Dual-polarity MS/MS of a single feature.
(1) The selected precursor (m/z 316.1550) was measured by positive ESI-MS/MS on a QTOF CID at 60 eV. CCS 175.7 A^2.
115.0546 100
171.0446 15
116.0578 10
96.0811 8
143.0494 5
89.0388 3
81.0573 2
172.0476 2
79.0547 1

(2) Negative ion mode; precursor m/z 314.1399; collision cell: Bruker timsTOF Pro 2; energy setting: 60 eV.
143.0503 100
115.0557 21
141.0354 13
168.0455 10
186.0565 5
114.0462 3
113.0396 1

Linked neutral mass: 315.1477 from 316.1550 as [M+H]+, 315.1472 from 314.1399 as [M-H]-
{"formula": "C18H21NO4", "fragments": "from the [M+H]+ precursor, 171.0446 C11H7O2+, 143.0494 C10H7O+, 115.0546 C9H7+, 96.0811 C6H10N+", "name": "1-(3-hydroxynaphthalene-2-carbonyl)-4-(methoxymethyl)piperidin-4-ol", "smiles": "COCC1(O)CCN(C(=O)c2cc3ccccc3cc2O)CC1"}
